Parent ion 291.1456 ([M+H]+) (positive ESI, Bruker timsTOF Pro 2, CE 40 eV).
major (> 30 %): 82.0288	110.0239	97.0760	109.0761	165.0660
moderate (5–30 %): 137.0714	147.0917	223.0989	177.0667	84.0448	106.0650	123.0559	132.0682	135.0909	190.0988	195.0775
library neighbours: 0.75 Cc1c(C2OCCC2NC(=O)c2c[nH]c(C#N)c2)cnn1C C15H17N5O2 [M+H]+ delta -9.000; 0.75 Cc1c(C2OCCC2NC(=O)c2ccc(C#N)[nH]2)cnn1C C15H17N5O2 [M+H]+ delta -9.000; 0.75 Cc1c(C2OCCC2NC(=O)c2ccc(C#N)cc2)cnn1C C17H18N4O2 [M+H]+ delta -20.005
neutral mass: 290.1379
candidate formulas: C14H18N4O3 (+1.5 ppm), C14H26O2S2 (+3.1 ppm), C12H23N2O4P (-4.2 ppm), C9H18F4N4O2 (+6.0 ppm), C13H22O7 (+6.1 ppm); 18 CHNOPSFCl formulas within 10 ppm
formula: C14H18N4O3
precursor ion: C14H19N4O3+
fragments: 177.0667 C9H9N2O2+, 165.0660 C8H9N2O2+, 147.0917 C9H11N2+, 137.0714 C7H9N2O+, 110.0239 C5H4NO2+, 109.0761 C6H9N2+, 97.0760 C5H9N2+, 82.0288 C4H4NO+
groups: amide; pyrazole
smiles: Cc1cc(C(=O)NC2CCOC2c2cnn(C)c2C)on1
